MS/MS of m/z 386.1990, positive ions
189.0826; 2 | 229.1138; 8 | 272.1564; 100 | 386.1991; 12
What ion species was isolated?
[M+H]+
What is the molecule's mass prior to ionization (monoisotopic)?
385.1914
Deduce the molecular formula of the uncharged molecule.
C20H24FN5O2
Deduced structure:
O(C)Cc1noc(CN2Cc3cnn(-c4ccc(F)cc4)c3CC(C)(C)C2)n1
Which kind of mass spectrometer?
Bruker timsTOF Pro 2
Energy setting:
20 eV
CCS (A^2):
194.6
